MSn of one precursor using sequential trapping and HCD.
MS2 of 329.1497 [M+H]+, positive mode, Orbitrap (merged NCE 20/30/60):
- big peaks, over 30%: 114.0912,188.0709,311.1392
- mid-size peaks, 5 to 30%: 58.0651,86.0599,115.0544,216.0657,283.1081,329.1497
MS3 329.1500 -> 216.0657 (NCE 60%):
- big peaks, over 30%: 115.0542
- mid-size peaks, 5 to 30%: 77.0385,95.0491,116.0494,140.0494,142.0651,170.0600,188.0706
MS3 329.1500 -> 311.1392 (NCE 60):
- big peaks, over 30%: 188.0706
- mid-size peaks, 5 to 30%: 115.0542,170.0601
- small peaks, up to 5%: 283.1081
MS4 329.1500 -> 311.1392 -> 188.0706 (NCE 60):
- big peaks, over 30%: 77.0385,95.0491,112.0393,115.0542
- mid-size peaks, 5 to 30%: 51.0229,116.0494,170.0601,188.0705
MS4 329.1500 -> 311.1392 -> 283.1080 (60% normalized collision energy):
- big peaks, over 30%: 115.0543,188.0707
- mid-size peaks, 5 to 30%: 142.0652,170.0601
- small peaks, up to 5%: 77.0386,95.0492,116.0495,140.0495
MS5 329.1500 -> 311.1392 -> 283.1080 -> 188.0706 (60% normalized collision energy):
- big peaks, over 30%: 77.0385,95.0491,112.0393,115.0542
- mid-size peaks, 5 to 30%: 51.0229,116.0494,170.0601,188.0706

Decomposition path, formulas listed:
C18H21N2O4+ -(C6H11NO)-> C12H10NO3+
C18H21N2O4+ -(H2O)-> C18H19N2O3+ -(C7H9NO)-> C11H10NO2+
C18H21N2O4+ -(H2O)-> C18H19N2O3+ -(C2H4)-> C16H15N2O3+ -(C5H5NO)-> C11H10NO2+
{"formula": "C18H20N2O4", "smiles": "c1c(Oc2ccccc2)ccnc1C(=O)N1CCOCC1CCO"}
